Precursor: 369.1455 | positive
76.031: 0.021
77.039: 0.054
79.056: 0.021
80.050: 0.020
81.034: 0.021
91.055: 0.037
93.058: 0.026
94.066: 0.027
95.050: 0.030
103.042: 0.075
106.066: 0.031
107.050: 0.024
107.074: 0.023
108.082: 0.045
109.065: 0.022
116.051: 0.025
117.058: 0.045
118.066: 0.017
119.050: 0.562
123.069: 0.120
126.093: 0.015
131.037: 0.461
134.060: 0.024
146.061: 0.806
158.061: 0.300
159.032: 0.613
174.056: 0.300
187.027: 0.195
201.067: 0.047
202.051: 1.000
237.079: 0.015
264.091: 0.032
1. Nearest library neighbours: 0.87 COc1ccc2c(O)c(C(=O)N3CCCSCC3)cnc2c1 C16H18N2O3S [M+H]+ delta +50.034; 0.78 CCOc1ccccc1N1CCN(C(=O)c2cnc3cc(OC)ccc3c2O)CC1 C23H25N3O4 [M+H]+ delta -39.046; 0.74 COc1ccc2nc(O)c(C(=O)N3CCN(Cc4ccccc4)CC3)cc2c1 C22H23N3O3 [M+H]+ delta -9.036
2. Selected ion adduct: [M+H]+
3. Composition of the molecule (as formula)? C20H20N2O5
4. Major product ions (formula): 202.051 C11H8NO3+, 159.032 C9H5NO2+, 146.061 C9H8NO+, 131.037 C8H5NO+, 119.050 C8H7O+
5. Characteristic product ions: 77.039 = phenyl
6. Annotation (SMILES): COc1ccc2c(O)c(C(=O)N3CCOC(c4ccc(C)o4)C3)cnc2c1
7. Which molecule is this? 7-methoxy-3-[2-(5-methylfuran-2-yl)morpholine-4-carbonyl]quinolin-4-ol
8. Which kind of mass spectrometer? Bruker timsTOF Pro 2
9. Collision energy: 60 eV
10. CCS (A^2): 185.9
